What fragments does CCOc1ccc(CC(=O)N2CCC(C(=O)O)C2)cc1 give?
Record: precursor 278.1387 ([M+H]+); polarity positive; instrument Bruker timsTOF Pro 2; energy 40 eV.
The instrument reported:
70.067	2
77.040	4
98.061	18
107.050	100
116.071	5
135.081	19
